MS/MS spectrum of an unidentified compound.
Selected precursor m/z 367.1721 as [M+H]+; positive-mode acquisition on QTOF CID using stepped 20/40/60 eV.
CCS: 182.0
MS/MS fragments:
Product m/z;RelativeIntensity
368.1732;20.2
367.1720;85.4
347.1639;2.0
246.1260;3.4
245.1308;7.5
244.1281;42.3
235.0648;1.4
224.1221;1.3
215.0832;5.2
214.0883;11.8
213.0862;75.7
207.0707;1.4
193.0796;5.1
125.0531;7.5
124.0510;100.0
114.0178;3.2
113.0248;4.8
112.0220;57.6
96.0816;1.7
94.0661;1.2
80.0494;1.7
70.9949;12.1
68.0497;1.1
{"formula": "C16H23FN6OS", "smiles": "Cc1nc(CN2CC(F)CC2CN(C)C(=O)c2cnn(C)c2N)cs1"}
